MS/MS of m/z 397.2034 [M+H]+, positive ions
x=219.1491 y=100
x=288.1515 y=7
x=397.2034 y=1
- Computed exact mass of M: 396.1962
- Molecular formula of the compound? C22H25FN4O2
- Assign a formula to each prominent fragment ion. 288.1515 C16H19FN3O+; 219.1491 C13H19N2O+
- Which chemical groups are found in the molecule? tertiary amine; benzene ring; piperidine; pyrimidine; aryl fluoride
- Canonical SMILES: Cc1nc2cc(F)ccc2c(=O)n1CC1CCN(Cc2cc(C3CC3)on2)CC1
- Instrument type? Orbitrap ID-X
- CE: NCE 30
